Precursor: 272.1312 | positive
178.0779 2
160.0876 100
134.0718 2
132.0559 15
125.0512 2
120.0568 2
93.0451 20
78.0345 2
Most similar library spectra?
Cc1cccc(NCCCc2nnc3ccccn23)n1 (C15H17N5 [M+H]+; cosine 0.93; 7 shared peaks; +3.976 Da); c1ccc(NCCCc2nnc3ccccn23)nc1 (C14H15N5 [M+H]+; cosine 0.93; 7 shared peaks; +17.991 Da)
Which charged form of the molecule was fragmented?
[M+H]+
Mass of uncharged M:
271.1233
Predicted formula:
C14H14FN5
Annotated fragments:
160.0876 C9H10N3+; 132.0559 C7H6N3+; 93.0451 C5H5N2+
Canonical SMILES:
Fc1cccnc1NCCCc1nnc2ccccn12
Instrument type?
Bruker timsTOF Pro 2
CE:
40 eV
CCS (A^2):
154.8
